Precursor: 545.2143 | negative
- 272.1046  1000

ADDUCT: [2M-H]-
FORMULA: C14H15N3O3
FRAGMENTS: 272.1046 C14H14N3O3-
INSTRUMENT: Bruker timsTOF Pro 2
COLLISION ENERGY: 20 eV
CCS: 230.1
